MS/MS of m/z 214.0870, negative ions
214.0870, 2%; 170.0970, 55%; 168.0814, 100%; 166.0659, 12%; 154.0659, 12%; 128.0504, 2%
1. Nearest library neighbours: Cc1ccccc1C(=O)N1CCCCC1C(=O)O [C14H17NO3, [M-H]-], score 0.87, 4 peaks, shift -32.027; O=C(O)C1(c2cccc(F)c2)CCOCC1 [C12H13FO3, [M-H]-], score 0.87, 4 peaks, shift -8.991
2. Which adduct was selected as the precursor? [M-H]-
3. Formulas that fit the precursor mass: C13H13NO2 (-1.6 ppm), C8H14ClN5 (+2.3 ppm), C5H15ClFN5O (-3.0 ppm), C8H13F4NO (+4.4 ppm), C6H13N7S (-4.8 ppm)
4. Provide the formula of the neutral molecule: C13H13NO2
5. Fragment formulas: 170.0970 C12H12N-; 168.0814 C12H10N-; 166.0659 C12H8N-; 154.0659 C11H8N-
6. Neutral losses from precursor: CO2 (carbon dioxide) to 170.0970; CH2O2 (formic acid (or H2O + CO)) to 168.0814
7. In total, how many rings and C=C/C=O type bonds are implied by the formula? 8
8. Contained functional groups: carboxylic acid, nitrile, benzene ring
9. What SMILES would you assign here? c1(C#N)cccc(C2(C(=O)O)CC2(C)C)c1
10. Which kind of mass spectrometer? Orbitrap ID-X, MSn scans merged into one pseudo-MS2
11. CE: stepped or merged NCE 15/20/40/60
